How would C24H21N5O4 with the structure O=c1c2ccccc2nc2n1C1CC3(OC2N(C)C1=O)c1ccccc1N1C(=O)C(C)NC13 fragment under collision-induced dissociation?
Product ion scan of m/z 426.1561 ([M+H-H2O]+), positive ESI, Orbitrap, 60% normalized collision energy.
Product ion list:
tall [30-100%]: 199.0504 171.0554 | medium [5-30%]: 240.0771 212.0821 171.0914 130.0286 | short [0-5%]: 158.0836 70.0649
